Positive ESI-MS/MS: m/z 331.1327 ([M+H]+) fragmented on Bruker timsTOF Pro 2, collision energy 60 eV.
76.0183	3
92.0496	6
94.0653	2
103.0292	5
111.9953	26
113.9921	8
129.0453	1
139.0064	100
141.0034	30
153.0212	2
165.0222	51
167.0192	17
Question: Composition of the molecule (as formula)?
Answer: C17H19ClN4O
Question: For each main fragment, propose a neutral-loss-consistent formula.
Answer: 165.0222 C8H6ClN2+, 103.0292 C6H3N2+, 92.0496 C6H6N+
Question: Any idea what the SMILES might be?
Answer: OCCCN(Cc1cccnc1)Cc1cn2cc(Cl)ccc2n1
Question: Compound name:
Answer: 3-[({6-chloroimidazo[1,2-a]pyridin-2-yl}methyl)[(pyridin-3-yl)methyl]amino]propan-1-ol
